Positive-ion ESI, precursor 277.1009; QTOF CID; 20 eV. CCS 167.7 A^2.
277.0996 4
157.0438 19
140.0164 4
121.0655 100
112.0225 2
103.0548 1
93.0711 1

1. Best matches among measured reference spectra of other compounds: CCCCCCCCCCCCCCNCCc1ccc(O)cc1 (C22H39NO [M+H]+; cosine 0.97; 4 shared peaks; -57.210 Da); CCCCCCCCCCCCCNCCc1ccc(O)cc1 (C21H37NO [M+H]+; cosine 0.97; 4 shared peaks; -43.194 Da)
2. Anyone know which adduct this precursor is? [M+H]+
3. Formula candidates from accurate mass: C9H19F2O5P (-0.7 ppm), C14H16N2O2S (+1.4 ppm), C10H16N2O7 (-7.7 ppm), C16H14F2O2 (-9.3 ppm), C14H13FN2O3 (+9.4 ppm); 35 CHNOPSFCl formulas within 10 ppm
4. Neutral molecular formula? C14H16N2O2S
5. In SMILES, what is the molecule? Cc1nc(CC(=O)NC2CCCc3occc32)cs1
